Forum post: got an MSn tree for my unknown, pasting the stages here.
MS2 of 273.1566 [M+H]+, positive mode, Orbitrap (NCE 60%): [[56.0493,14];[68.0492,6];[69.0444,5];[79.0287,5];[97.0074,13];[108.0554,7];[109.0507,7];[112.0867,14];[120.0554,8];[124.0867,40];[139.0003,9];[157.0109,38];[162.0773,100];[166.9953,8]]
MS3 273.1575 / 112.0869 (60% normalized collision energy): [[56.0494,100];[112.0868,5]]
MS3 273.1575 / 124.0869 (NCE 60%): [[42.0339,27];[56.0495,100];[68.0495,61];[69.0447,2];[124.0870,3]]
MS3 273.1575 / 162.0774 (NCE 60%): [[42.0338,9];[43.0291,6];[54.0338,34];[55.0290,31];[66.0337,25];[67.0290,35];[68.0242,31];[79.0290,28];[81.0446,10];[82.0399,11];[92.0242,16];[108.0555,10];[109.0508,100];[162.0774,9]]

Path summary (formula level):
C12H17N8+, minus C7H7N5 gives C5H10N3+
C12H17N8+, minus C6H7N5 gives C6H10N3+
C12H17N8+, minus C5H9N3 gives C7H8N5+
- What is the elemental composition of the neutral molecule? C12H16N8
- Proposed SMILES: Cc1cc(NCCc2nnc(C)n2C)n2ncnc2n1
